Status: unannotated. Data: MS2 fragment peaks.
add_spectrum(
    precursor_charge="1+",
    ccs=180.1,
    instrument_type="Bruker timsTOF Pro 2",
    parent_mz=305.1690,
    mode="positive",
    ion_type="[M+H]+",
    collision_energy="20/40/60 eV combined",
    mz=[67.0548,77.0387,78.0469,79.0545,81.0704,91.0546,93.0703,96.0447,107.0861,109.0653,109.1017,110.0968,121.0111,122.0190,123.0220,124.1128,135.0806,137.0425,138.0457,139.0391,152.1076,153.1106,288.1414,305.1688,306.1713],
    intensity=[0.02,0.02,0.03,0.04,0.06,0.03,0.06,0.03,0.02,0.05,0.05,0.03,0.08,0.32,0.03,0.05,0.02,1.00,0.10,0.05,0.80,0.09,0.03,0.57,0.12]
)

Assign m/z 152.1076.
C9H14NO+
Deduce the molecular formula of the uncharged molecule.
C17H24N2OS
Propose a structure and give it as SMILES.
S(C)c1ccc(CNC(=O)CC2CC3CCC(C2)N3)cc1
Known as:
2-{8-azabicyclo[3.2.1]octan-3-yl}-N-{[4-(methylsulfanyl)phenyl]methyl}acetamide
